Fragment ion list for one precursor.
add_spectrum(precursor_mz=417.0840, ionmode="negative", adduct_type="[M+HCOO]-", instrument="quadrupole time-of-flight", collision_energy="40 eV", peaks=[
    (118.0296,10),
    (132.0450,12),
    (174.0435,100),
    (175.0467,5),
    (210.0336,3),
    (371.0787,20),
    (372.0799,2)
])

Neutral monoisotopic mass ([M+HCOO]-): 417.0840 - 44.9982 = 372.0858 Da
Accurate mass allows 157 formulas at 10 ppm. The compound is C19H17ClN2O4 (-5.1 ppm, 12 rings plus double bonds).
MS2 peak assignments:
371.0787 C19H16ClN2O4-, loss of formic acid from the adduct (CH2O2)
210.0336 C10H9ClNO2-, loss of C10H9NO4
174.0435 C9H6N2O2-, loss of C11H12ClO4
132.0450 C8H6NO-, loss of C12H12ClNO5
118.0296 C7H4NO-, loss of C13H14ClNO5
Q: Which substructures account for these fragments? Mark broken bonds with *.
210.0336 *NCc1cc(Cl)c2c(c1)OCCCO2
174.0435 *NC(=O)Cc1noc2ccccc12
132.0450 *Cc1noc2ccccc12
118.0296 *c1noc2ccccc12
Confirmed: Clc1cc(CNC(=O)Cc2noc3ccccc23)cc2c1OCCCO2 (C19H17ClN2O4).
